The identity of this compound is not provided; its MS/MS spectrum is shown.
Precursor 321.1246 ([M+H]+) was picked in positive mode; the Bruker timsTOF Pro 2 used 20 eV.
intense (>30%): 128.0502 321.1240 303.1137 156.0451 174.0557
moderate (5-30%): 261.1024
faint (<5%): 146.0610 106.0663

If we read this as [M+H]+, the neutral should be 321.1246 - 1.0073 = 320.1173 Da.
Got 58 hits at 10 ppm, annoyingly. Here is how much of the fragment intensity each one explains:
C16H17FN2O4 +0.3 ppm, 100%
C19H16N2O3 +3.8 ppm, 100%
C14H17ClN6O +6.5 ppm, 100%
Fragment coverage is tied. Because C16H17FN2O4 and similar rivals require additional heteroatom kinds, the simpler C19H16N2O3 is chosen (+3.8 ppm; RDBE 13).
Which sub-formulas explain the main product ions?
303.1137 C19H15N2O2+, loss of water (H2O)
261.1024 C17H13N2O+, loss of acetic acid (C2H4O2)
174.0557 C10H8NO2+, loss of C9H9NO
156.0451 C10H6NO+, loss of C9H11NO2
128.0502 C9H6N+, loss of C10H11NO3
Structure: c1cc2ccccc2c(C(=O)Nc2ccc(CCC(=O)O)cc2)n1 (C19H16N2O3).
